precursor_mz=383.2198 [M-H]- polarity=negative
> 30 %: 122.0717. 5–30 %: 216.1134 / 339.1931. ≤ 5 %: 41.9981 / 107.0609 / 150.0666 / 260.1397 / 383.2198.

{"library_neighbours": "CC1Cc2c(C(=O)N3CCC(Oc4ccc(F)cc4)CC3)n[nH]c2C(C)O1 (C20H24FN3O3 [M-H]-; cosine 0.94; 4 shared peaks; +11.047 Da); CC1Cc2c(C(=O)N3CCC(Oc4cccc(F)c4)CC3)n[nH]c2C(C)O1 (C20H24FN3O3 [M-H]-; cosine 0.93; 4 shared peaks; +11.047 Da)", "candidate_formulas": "C20H28N6O2 (-0.8 ppm), C14H34Cl2N8 (-3.3 ppm), C19H32F4O3 (-4.4 ppm), C13H33FN8S2 (+4.5 ppm); 29 CHNOPSFCl formulas within 5 ppm", "formula": "C20H28N6O2", "fragments": "339.1931 C18H23N6O-, 260.1397 C14H18N3O2-, 216.1134 C12H14N3O-, 122.0717 C6H8N3-", "smiles": "CC1Cc2c(C(=O)N3CCC(n4nnc5c4CCCC5)CC3)n[nH]c2C(C)O1", "instrument": "Orbitrap ID-X", "collision_energy": "NCE 45%"}
